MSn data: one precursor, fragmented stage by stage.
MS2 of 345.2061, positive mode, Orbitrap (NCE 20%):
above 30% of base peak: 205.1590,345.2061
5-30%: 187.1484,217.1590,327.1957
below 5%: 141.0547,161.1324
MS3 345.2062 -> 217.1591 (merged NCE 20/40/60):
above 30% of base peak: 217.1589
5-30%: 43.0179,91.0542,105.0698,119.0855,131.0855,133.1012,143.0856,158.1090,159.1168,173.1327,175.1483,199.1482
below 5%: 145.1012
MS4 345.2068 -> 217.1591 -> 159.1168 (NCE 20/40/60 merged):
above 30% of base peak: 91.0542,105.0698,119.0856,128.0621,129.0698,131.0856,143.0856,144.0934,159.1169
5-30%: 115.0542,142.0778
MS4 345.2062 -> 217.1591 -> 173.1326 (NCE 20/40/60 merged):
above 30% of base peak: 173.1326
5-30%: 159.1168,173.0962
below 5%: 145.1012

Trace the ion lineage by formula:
C21H29O4+ -(C6H8O3)-> C15H21O+ -(C3H6O)-> C12H15+
C21H29O4+ -(C6H8O3)-> C15H21O+ -(C2H4O)-> C13H17+
1. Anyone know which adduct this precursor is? [M+H]+
2. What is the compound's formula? C21H28O4
3. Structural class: Organoheterocyclic compounds / Naphthopyrans
4. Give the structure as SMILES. CC1CC(=O)C2=C(O1)OC1(C)CCC3C(C)(C)C=CC(=O)C3(C)C1C2
